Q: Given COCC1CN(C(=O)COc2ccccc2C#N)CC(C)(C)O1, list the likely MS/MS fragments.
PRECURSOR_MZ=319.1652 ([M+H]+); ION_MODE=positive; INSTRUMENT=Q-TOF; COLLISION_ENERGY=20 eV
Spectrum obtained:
strong (>30%): 287.139 [C16H19N2O3+] 301.156 [C17H21N2O3+] 319.166 [C17H23N2O4+]
medium (5-30%): 215.082 [C12H11N2O2+] 243.114 [C14H15N2O2+] 247.109 [C13H15N2O3+] 269.129 [C16H17N2O2+]
weak (<5%): 84.081 [C5H10N+] 110.097 [C7H12N+] 114.092 [C6H12NO+] 127.100 [C7H13NO+] 142.123 [C8H16NO+] 154.087 [C8H12NO2+] 169.110 [C9H15NO2+] 170.118 [C9H16NO2+] 183.126 [C10H17NO2+] 186.113 [C9H16NO3+] 189.066 [C10H9N2O2+]
Ion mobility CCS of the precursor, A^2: 174.1
